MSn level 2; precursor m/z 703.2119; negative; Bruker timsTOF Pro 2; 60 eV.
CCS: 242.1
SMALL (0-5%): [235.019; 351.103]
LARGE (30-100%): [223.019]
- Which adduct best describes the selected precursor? [2M-H]-
- Proposed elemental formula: C16H20N2O5S
- What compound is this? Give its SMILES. CC(C)CC(CNS(=O)(=O)c1ccc2[nH]c(=O)ccc2c1)C(=O)O
